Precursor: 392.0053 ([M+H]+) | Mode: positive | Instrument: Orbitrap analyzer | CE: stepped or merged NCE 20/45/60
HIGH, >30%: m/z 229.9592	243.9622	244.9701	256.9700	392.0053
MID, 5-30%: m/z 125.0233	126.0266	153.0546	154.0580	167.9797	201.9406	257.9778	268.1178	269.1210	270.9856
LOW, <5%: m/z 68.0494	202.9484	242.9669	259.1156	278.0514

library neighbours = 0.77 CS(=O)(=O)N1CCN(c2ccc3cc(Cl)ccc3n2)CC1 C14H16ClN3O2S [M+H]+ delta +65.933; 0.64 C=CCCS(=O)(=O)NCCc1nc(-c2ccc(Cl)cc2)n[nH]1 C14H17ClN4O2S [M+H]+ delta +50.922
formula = C14H15Cl2N3O2S2
precursor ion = C14H16Cl2N3O2S2+
fragments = 270.9856 C11H9Cl2N2S+; 256.9700 C10H7Cl2N2S+; 244.9701 C9H7Cl2N2S+; 229.9592 C9H6Cl2NS+; 68.0494 C4H6N+
smiles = CS(=O)(=O)N1CCN(c2nc(-c3ccc(Cl)cc3Cl)cs2)CC1
